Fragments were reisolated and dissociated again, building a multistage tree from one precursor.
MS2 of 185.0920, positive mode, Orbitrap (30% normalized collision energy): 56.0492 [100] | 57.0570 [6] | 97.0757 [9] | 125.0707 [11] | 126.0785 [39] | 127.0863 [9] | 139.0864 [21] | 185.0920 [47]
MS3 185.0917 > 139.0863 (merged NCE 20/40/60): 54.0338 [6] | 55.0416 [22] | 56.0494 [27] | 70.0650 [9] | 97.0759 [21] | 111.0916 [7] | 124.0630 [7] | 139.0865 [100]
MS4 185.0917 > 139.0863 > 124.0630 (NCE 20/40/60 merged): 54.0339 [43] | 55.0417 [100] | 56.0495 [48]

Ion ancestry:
C8H13N2O3+ -(CH2O2)-> C7H11N2O+ -(CH3)-> C6H8N2O+
Anyone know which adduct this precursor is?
[M+H]+
So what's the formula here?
C8H12N2O3
Top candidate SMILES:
Cc1nn(C)c(C)c1OCC(=O)O
